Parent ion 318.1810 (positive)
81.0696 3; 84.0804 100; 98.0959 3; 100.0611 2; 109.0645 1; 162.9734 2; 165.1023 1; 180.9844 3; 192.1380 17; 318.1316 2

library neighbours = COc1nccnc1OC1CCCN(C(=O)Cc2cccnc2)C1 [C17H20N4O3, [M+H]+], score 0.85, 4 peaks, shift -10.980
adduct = [M+H]+
formula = C17H23N3O3
precursor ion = C17H24N3O3+
fragments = 192.1380 C12H18NO+, 84.0804 C5H10N+, 81.0696 C6H9+
diagnostic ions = 84.0804 = tetrahydropyridinium (piperidine type)
smiles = O(c1cncc(OC)n1)C1CCCN(C(=O)C2CC=CCC2)C1
instrument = Orbitrap ID-X
collision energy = NCE 30
